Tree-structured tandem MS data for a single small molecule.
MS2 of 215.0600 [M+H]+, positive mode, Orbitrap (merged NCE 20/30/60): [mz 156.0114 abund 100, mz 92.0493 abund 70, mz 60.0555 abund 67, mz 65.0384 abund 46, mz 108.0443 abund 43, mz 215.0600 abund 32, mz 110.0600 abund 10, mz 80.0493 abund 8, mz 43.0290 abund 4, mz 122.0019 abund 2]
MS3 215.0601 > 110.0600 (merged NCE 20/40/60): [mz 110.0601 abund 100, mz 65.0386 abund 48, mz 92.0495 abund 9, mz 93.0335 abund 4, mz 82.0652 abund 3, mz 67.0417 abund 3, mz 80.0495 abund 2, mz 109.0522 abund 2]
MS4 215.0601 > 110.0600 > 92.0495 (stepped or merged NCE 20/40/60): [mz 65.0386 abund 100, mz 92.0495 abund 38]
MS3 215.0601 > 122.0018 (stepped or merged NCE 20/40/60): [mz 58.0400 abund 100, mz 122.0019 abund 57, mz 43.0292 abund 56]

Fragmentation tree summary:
C7H11N4O2S+ -(C6H7N)-> CH4N3O2S+
formula: C7H10N4O2S
class: Benzene and substituted derivatives / Benzenesulfonamides
smiles: NC(N)=NS(=O)(=O)c1ccc(N)cc1
name: sulfaguanidine
